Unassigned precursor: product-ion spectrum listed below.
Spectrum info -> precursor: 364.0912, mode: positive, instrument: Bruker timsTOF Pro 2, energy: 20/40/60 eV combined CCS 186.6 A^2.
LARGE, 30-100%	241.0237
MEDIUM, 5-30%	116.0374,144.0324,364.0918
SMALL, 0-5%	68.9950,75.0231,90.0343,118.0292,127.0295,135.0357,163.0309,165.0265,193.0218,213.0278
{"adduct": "[M+H]+", "precursor_ion": "C17H13F3N3O3+", "formula": "C17H12F3N3O3", "rdbe": "12", "smiles": "N(C(=O)c1ccc(-c2noc(C(F)(F)F)n2)cc1)c1cc(C)ccc1O", "name": "N-(2-hydroxy-5-methylphenyl)-4-[5-(trifluoromethyl)-1,2,4-oxadiazol-3-yl]benzamide"}
